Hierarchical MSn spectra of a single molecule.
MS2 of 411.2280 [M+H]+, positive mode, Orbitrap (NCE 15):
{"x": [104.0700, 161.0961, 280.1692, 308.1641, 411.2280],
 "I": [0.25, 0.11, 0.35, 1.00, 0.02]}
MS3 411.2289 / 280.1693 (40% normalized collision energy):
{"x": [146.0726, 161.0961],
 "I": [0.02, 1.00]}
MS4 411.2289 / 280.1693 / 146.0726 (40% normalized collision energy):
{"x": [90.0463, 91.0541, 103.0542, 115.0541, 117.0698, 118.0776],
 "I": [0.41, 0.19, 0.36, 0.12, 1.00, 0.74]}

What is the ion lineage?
C24H31N2O4+, minus C5H9NO3 gives C19H22NO+, minus C9H12N gives C10H10O+
{"formula": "C24H30N2O4", "smiles": "COC(=O)CCNC(=O)C(Cc1ccccc1)NC(=O)c1ccc(C(C)(C)C)cc1"}
